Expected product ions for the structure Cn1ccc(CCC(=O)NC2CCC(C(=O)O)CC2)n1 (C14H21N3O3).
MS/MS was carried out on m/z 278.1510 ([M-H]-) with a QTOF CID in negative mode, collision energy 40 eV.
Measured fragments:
[
81.0455 | 0.05 C4H5N2-,
93.0460 | 0.05 C5H5N2-,
94.0494 | 0.03,
124.0766 | 0.25 C7H10NO-,
125.0620 | 0.16 C7H9O2-,
135.0560 | 0.04 C7H7N2O-,
142.0866 | 0.59 C7H12NO2-,
152.0824 | 1.00 C7H10N3O-,
178.0995 | 0.18 C9H12N3O-,
232.1463 | 0.07 C13H18N3O-,
234.1604 | 0.45 C13H20N3O-,
278.1519 | 0.28 C14H20N3O3-
]
CCS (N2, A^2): 167.4
